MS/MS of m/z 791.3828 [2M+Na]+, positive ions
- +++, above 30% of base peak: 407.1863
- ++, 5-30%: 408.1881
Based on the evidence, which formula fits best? C21H25FN4O2. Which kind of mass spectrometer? Bruker timsTOF Pro 2. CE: 40 eV. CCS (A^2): 275.8.
